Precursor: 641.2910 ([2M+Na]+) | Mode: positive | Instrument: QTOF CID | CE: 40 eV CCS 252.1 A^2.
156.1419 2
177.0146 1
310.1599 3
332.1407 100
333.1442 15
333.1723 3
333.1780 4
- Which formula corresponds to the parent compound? C15H23N3O2S
